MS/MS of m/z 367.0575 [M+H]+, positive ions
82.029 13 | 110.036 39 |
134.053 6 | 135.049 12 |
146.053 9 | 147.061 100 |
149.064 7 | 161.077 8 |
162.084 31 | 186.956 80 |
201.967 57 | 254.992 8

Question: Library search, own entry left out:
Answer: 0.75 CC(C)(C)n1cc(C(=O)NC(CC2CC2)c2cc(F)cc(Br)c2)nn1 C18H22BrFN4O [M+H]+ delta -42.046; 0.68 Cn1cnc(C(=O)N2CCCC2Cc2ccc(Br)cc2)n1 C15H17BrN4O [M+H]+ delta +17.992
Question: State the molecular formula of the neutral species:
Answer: C15H16BrFN4O
Question: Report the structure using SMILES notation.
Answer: Cc1n[nH]nc1C(=O)NC(CC1CC1)c1cc(F)cc(Br)c1
Question: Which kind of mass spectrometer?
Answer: Bruker timsTOF Pro 2
Question: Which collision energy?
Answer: 40 eV
Question: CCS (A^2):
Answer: 179.8
